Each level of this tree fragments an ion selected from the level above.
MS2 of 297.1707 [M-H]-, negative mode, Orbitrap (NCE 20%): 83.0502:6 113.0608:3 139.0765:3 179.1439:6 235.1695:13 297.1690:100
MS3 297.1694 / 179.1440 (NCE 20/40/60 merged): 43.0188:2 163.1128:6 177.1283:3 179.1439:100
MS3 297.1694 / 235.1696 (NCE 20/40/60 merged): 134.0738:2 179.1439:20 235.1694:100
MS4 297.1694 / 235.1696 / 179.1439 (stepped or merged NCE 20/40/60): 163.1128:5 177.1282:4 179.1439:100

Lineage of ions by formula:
C16H25O5-, minus C4H6O4 gives C12H19O-
C16H25O5-, minus CH2O3 gives C15H23O2-, minus C3H4O gives C12H19O-
{"formula": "C16H26O5", "np_class": "Fatty acids / Eicosanoids", "smiles": "CC(O)CCCC=CC1CC(O)CC1C(O)C=CC(=O)O", "name": "4-Epi-7-epi-brefeldin A seco-acid"}
